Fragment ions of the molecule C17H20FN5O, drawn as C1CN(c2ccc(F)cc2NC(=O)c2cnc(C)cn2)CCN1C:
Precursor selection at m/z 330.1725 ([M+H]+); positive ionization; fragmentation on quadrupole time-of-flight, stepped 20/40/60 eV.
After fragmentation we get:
# MAJOR, 30-100%
330.173
# MODERATE, 5-30%
93.045 / 137.051 / 229.088 / 255.104
# MINOR, 0-5%
66.034 / 95.061 / 121.040 / 149.052 / 151.067 / 163.068 / 190.078 / 204.094 / 207.117 / 208.124 / 218.109 / 236.119 / 241.089 / 269.120 / 312.162
CCS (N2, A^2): 175.9
